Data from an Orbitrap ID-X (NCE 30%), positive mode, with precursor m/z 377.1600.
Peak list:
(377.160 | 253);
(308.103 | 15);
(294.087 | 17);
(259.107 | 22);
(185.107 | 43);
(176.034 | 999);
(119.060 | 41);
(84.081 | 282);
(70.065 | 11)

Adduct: [M+H]+
Composition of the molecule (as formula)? C21H20N4O3
Propose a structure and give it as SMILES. O=C1COc2ccc(C(=O)N3CCCCC3c3nc4ccccc4[nH]3)cc2N1
